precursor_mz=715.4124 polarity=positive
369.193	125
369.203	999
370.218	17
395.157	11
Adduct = [2M+Na]+
Neutral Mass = 346.2117
Formula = C17H26N6O2
Instrument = Bruker timsTOF Pro 2
Collision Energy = 40 eV
Ccs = 260.0
